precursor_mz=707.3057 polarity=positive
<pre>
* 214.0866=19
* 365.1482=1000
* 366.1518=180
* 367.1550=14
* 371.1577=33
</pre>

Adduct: [2M+Na]+
Formula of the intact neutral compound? C19H22N2O4
Identify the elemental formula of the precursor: C38H44N4NaO8+
Connectivity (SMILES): C1CC(C(=O)O)CN(C(=O)CCCc2ncc(-c3ccccc3)o2)C1
Proposed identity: 1-[4-(5-phenyl-1,3-oxazol-2-yl)butanoyl]piperidine-3-carboxylic acid
Instrument: Bruker timsTOF Pro 2
Collision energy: 20/40/60 eV combined
Collision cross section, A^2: 258.5
